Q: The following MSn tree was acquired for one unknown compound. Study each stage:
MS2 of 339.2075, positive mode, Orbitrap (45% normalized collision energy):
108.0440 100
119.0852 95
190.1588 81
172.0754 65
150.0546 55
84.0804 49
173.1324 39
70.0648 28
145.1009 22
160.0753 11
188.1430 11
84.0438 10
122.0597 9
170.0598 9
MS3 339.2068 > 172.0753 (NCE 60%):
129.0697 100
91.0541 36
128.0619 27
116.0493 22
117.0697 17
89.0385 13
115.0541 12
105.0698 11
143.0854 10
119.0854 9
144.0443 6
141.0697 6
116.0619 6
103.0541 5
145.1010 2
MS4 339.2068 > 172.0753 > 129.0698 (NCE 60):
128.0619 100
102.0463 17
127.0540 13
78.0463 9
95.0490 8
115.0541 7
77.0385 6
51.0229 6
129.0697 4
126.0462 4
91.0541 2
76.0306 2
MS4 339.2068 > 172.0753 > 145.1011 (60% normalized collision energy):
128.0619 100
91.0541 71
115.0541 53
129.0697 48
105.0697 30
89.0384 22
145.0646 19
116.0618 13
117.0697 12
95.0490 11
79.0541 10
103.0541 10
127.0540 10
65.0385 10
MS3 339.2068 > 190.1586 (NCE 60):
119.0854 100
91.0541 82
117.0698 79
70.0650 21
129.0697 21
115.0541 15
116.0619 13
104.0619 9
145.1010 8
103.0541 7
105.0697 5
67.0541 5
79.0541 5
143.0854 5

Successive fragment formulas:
C21H27N2O2+ -(C10H17NO)-> C11H10NO+ -(CHNO)-> C10H9+
C21H27N2O2+ -(C8H7NO2)-> C13H20N+
- Ion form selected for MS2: [M+H]+
- Write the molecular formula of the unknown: C21H26N2O2
- Write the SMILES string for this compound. CCc1ccc(C2CCCN(C(=O)CCc3ccc(=O)[nH]c3)C2)cc1
